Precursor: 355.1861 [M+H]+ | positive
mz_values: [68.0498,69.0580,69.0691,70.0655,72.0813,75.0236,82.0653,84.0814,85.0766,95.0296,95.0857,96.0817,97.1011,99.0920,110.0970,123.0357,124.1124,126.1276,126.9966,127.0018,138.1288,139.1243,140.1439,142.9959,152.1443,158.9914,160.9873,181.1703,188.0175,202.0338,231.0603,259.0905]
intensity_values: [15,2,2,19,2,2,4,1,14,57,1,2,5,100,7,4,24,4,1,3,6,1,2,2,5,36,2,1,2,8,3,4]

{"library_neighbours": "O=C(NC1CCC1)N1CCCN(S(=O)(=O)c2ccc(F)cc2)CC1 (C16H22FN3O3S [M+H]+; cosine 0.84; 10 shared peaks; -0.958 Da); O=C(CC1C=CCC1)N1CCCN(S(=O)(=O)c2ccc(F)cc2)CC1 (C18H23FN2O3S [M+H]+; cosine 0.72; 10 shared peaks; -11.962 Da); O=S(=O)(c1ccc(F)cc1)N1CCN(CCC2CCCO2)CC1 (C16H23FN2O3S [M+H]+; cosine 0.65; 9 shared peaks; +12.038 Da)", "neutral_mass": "354.1777", "candidate_formulas": "C26H23F (+1.3 ppm), C18H27FN2O2S (+3.1 ppm), C19H28FO3P (+7.9 ppm); 50 CHNOPSFCl formulas within 10 ppm", "formula": "C18H27FN2O2S", "fragments": "158.9914 C6H4FO2S+; 124.1124 C8H14N+; 99.0920 C5H11N2+; 95.0296 C6H4F+; 70.0655 C4H8N+", "smiles": "CC1(C)CCC(N2CCCN(S(=O)(=O)c3ccc(F)cc3)CC2)C1", "instrument": "Bruker timsTOF Pro 2", "collision_energy": "60 eV", "ccs": "181.7"}
